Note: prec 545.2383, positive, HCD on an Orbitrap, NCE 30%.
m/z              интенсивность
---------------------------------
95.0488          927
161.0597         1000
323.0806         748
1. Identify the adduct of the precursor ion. [M+H]+
2. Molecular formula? C29H36O10
3. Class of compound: Steroid lactones
4. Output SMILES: COC(=O)C=CC12COC(C)(C)C1C(O)C(OC(C)=O)C1(C)C2CCC2(C)C(c3ccoc3)OC(=O)C3OC321
